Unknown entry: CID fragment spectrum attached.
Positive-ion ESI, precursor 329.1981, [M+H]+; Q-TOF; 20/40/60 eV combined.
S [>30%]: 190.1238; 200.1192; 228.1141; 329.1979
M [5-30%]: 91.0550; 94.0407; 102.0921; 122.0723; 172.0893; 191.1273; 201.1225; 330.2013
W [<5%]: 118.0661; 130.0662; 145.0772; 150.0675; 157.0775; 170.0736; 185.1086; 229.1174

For [M+H]+ the neutral molecule weighs 329.1981 - 1.0073 = 328.1908.
Q: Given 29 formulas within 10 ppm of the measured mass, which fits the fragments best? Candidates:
C15H25FN4O3 -0.7 ppm, 54%
C9H26FN8O2P +2.4 ppm, 54%
C18H24N4O2 +2.7 ppm, 87%
C13H25ClN8 +5.3 ppm, 49%
C11H21FN10O +7.4 ppm, 88%
Tied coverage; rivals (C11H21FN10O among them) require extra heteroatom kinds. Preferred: C18H24N4O2, +2.7 ppm, RDBE 9.
Product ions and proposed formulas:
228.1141 C13H14N3O+, loss of C5H11NO
200.1192 C12H14N3+, loss of C6H11NO2
190.1238 C12H16NO+, loss of C6H9N3O
172.0893 C10H10N3+, loss of C8H15NO2
91.0550 C7H7+, loss of C11H18N4O2; benzyl/tropylium
Record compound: N-(1-ethyl-1H-pyrazol-4-yl)-2-(4-hydroxypiperidin-1-yl)-2-phenylacetamide [C18H24N4O2] C(C)n1cc(NC(=O)C(c2ccccc2)N2CCC(O)CC2)cn1
